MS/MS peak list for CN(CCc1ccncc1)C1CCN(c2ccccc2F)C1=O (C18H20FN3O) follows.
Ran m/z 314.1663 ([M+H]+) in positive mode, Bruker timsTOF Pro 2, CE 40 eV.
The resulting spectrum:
70.065 333 <C4H8N+> | 72.081 711 <C4H10N+> | 106.065 133 <C7H8N+> | 122.040 316 <C7H5FN+> | 124.057 45 <C7H7FN+> | 150.071 187 <C9H9FN+> | 178.067 245 <C10H9FNO+> | 193.114 1000 <C11H14FN2+> | 221.109 634 <C12H14FN2O+>
